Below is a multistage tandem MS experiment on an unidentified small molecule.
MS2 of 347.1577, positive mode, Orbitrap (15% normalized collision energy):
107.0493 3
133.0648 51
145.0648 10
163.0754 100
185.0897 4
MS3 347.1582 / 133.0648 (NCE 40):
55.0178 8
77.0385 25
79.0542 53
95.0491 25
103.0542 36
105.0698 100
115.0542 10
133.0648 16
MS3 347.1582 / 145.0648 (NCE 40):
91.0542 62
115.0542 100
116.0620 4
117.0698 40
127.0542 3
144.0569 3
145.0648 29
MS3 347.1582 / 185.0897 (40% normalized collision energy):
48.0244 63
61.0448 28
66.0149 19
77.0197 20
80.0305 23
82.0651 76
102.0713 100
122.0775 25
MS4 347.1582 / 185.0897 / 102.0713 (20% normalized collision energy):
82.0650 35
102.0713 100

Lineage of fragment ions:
C16H22F3N2O3+, minus C7H13F3N2O2 gives C9H9O+
C16H22F3N2O3+, minus C6H13F3N2O2 gives C10H9O+
C16H22F3N2O3+, minus C10H10O2 gives C6H12F3N2O+, minus CH3F2NO gives C5H9FN+
ADDUCT	[M+H]+
FORMULA	C16H21F3N2O3
SMILES	CC(C)C(NC(=O)NC1c2ccccc2OCC1CO)C(F)(F)F
